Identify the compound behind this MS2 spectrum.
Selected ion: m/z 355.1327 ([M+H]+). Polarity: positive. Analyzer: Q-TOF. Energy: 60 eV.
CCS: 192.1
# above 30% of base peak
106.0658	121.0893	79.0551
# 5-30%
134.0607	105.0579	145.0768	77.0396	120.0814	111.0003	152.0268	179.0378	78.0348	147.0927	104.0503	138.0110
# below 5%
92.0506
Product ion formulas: 121.0893 C8H11N+, 106.0658 C7H8N+, 79.0551 C6H7+. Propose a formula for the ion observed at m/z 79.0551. C6H7+. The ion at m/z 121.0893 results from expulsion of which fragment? C11H9ClN3O. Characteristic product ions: 77.0396 = phenyl. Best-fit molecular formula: C19H19ClN4O. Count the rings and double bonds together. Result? 12. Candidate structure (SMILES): Cc1c(NC(=O)c2ccc(C(C)C)nc2)cnn1-c1cccc(Cl)c1.
